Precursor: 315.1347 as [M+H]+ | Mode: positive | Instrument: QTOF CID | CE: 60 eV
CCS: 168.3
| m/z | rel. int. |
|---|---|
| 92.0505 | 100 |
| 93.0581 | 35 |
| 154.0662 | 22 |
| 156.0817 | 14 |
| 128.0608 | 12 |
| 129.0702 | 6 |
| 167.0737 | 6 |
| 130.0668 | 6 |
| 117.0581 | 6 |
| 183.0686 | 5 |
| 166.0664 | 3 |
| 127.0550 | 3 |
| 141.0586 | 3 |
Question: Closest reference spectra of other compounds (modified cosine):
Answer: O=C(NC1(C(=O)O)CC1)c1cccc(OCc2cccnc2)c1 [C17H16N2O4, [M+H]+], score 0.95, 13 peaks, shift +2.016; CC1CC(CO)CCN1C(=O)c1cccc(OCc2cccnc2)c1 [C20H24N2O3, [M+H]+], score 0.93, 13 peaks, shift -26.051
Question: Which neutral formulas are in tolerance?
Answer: C9H20ClFN6O3 (+1.5 ppm), C17H18N2O4 (+2.4 ppm), C18H19FN2S (+6.8 ppm); 49 CHNOPSFCl formulas within 10 ppm
Question: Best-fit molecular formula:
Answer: C17H18N2O4
Question: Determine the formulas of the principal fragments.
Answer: 167.0737 C12H9N+; 156.0817 C11H10N+; 154.0662 C11H8N+; 93.0581 C6H7N+; 92.0505 C6H6N+
Question: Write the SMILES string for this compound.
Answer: CCC(NC(=O)c1cccc(OCc2cccnc2)c1)C(=O)O
